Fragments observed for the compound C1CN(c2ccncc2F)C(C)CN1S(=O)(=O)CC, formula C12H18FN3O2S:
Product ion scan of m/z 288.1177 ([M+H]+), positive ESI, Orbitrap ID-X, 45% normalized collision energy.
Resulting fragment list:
strong (>30%): 126.059 125.051 [C6H6FN2+] 180.093 [C9H11FN3+] 288.118 [C12H19FN3O2S+] 153.082 [C8H10FN2+] 139.067 [C7H8FN2+]
medium (5-30%): 71.073 [C4H9N+] 127.067 [C6H8FN2+] 133.076 [C8H9N2+] 70.065 [C4H8N+] 196.124 [C10H15FN3+] 194.109 [C10H13FN3+] 167.098 [C9H12FN2+] 138.059 [C4H12NO2S+] 97.032 113.051 [C5H6FN2+] 166.078 [C8H9FN3+] 160.087 [C9H10N3+] 140.074 111.048
